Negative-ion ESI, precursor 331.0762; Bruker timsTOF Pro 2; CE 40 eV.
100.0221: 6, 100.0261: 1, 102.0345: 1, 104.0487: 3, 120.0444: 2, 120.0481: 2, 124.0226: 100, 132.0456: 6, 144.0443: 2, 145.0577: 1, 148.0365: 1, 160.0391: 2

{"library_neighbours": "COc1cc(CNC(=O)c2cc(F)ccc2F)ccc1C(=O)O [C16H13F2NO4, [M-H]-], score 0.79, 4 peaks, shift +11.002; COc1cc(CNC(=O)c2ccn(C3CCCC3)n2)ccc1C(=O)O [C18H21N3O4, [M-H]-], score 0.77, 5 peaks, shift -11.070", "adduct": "[M-H]-", "candidate_formulas": "C16H16N2O4S (+1.2 ppm), C11H19F3N2O2S2 (-1.6 ppm), C13H17FN2O5S (-2.2 ppm), C9H10F6N6O (+4.4 ppm); 86 CHNOPSFCl formulas within 10 ppm", "formula": "C16H16N2O4S", "smiles": "COc1cc(CNC(=O)c2csc(C3CC3)n2)ccc1C(=O)O"}
